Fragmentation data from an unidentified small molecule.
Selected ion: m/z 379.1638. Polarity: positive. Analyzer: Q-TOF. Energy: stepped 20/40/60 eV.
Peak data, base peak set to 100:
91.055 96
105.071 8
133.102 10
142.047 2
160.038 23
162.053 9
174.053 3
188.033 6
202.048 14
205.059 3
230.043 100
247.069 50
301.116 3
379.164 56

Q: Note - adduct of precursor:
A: [M+H]+
Q: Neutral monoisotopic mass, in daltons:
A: 378.1555
Q: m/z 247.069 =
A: C10H10F3N2O2+
Q: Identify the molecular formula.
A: C20H21F3N2O2
Q: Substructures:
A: amide, benzene ring, trifluoromethyl
Q: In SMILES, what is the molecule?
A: CC(=O)Nc1cc(C(=O)NCC(C)(C)c2ccccc2)cc(C(F)(F)F)c1
